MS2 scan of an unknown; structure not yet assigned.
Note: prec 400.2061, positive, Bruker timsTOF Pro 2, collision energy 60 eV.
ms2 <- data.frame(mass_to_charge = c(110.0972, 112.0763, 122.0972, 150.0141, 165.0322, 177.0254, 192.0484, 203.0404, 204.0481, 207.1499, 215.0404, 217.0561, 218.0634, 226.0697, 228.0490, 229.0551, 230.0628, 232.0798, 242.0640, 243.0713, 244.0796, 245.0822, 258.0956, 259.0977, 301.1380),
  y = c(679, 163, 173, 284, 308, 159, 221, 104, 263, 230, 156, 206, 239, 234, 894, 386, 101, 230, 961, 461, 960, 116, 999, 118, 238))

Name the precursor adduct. [M+H]+
Identify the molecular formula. C22H29N3O2S
Identify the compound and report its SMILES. C1(c2nc(-c3ccccc3OC)cs2)CCN(C2CCN(C(C)C)C2=O)CC1
Known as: 3-{4-[4-(2-methoxyphenyl)-1,3-thiazol-2-yl]piperidin-1-yl}-1-(propan-2-yl)pyrrolidin-2-one
